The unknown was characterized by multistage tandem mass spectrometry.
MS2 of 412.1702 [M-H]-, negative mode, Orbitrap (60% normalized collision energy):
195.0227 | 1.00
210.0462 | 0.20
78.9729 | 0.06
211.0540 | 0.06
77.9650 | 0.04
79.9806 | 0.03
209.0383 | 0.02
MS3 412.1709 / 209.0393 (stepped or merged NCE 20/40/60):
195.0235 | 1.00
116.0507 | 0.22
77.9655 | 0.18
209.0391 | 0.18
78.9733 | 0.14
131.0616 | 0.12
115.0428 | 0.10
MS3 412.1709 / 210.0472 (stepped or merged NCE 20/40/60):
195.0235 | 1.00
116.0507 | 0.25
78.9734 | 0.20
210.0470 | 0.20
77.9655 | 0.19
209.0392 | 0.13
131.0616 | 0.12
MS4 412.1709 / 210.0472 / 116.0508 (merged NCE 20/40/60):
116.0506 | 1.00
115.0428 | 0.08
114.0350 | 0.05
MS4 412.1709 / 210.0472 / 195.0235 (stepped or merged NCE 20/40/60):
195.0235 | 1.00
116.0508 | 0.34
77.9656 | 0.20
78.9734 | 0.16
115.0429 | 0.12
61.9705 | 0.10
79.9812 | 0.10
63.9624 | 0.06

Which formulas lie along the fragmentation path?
C22H26N3O3S-, minus C13H17NO gives C9H9N2O2S-
Molecular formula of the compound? C22H27N3O3S
Annotated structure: Cc1cc(C)c2c(c1)N(CC(=O)N1c3ccc(S(N)(=O)=O)cc3CC1C)CCC2
